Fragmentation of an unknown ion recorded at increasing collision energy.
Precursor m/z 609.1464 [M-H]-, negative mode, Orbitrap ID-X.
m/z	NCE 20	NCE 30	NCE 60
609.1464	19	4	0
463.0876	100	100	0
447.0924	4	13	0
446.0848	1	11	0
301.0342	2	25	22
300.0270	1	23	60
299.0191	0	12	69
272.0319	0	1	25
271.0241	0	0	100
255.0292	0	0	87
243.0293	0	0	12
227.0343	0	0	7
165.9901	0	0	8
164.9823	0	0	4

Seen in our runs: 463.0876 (C21H19O12-) tops the low-energy scan, 271.0241 (C14H7O6-) tops the high-energy scan.
1. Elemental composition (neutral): C27H30O16
2. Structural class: Flavonoids
3. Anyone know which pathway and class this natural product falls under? Shikimates and Phenylpropanoids / Flavonoids
4. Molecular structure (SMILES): c12c(O)cc(OC3OC(C)C(O)C(O)C3O)c(O)c1oc(-c1ccc(O)cc1)c(OC1OC(CO)C(O)C(O)C1O)c2=O
5. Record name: Sinocrassoside C1
6. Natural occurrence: Sinocrassula indica, Sedum sarmentosum
